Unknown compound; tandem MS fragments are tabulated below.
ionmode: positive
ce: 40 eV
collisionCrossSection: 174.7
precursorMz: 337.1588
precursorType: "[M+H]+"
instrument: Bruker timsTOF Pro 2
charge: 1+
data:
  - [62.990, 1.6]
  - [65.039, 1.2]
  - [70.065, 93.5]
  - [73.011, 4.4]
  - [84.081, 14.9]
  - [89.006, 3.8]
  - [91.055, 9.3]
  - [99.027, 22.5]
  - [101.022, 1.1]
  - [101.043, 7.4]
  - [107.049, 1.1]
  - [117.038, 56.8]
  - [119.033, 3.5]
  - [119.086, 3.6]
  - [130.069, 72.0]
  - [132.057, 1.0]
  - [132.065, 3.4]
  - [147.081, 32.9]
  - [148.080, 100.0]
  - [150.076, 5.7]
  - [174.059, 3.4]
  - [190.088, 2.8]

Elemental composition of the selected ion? C17H25N2O3S+. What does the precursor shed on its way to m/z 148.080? C11H11NO2. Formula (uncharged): C17H24N2O3S. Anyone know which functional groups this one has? urea; benzene ring. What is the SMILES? CN(C(=O)NCC1CCOc2ccccc21)C1CCS(=O)CC1.
